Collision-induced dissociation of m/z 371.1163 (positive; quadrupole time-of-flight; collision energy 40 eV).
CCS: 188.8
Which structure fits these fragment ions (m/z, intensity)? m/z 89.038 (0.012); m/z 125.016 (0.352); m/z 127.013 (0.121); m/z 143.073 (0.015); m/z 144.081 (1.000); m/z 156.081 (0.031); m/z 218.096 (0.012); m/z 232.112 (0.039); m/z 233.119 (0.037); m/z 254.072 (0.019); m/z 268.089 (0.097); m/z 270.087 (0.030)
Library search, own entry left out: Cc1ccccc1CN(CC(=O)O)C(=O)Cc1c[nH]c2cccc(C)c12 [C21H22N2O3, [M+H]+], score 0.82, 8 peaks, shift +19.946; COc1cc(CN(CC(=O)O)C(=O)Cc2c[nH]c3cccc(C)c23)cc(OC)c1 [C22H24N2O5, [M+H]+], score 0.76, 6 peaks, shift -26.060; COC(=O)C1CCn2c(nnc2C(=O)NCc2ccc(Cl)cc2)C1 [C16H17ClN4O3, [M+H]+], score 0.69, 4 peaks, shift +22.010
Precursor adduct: [M+H]+
State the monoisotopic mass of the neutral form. 370.1084
Possible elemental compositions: C19H11FN8 (-0.1 ppm), C20H19ClN2O3 (+1.6 ppm), C16H12F2N8O (-3.2 ppm), C16H20F5O2P (-8.3 ppm); 126 CHNOPSFCl formulas within 10 ppm
What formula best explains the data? C20H19ClN2O3
For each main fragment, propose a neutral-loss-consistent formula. 156.081 C11H10N+; 144.081 C10H10N+; 125.016 C7H6Cl+
Substructure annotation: carboxylic acid; amide; benzene ring; indole; aryl chloride
Connectivity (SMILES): Cc1cccc2[nH]cc(CC(=O)N(CC(=O)O)Cc3ccc(Cl)cc3)c12
Record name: 2-{N-[(4-chlorophenyl)methyl]-2-(4-methyl-1H-indol-3-yl)acetamido}acetic acid
